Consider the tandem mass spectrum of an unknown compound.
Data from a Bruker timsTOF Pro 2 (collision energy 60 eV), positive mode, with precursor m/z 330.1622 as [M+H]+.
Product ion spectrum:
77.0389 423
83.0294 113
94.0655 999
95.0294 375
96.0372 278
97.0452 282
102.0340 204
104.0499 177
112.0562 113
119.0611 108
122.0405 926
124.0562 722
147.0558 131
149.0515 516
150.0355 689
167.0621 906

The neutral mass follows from [M+H]+ as 330.1622 - 1.0073 = 329.1549 Da.
41 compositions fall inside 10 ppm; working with C18H20FN3O2 (+2.9 ppm; RDBE 10).
Explained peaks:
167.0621 C8H8FN2O+, loss of C10H13NO
150.0355 C8H5FNO+, loss of C10H16N2O
149.0515 C8H6FN2+, loss of C10H15NO2
124.0562 C7H7FN+, loss of C11H14N2O2
122.0405 C7H5FN+, loss of C11H16N2O2
94.0655 C6H8N+, loss of C12H13FN2O2
77.0389 C6H5+, loss of C12H16FN3O2; phenyl
What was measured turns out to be CC(C)N(C(=O)CNc1ccc(F)c(C(N)=O)c1)c1ccccc1, i.e. C18H20FN3O2.
